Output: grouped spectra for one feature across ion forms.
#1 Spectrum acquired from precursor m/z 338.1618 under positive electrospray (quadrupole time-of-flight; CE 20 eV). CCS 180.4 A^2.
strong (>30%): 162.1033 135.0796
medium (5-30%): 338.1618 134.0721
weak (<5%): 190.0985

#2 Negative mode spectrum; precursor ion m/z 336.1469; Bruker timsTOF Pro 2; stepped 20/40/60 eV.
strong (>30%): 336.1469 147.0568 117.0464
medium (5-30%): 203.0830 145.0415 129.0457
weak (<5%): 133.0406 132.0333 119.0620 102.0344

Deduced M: 337.1545 from 338.1618 as [M+H]+; 337.1542 from 336.1469 as [M-H]-.
{"formula": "C18H19N5O2", "fragments": "from the [M+H]+ precursor, 190.0985 C10H12N3O+, 162.1033 C9H12N3+, 134.0721 C7H8N3+", "name": "4-(2-{5H,6H,7H,8H-pyrido[3,4-d]pyrimidin-7-yl}propanoyl)-1,2,3,4-tetrahydroquinoxalin-2-one", "smiles": "CC(C(=O)N1CC(=O)Nc2ccccc21)N1CCc2cncnc2C1"}
